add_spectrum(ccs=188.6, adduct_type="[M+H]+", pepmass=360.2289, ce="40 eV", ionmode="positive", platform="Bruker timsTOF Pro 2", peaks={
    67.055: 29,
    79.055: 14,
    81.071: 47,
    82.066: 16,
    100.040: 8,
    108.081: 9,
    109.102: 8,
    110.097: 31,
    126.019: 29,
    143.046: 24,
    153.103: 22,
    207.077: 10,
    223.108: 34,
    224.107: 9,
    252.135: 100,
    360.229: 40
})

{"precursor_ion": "C20H30N3O3+", "fragments": "252.135 C12H18N3O3+, 223.108 C11H15N2O3+, 110.097 C7H12N+, 81.071 C6H9+, 67.055 C5H7+", "formula": "C20H29N3O3", "smiles": "COc1cc(C(=O)N2C3CCC2CN(CC2CC4(CCC4)C2)CC3)on1"}
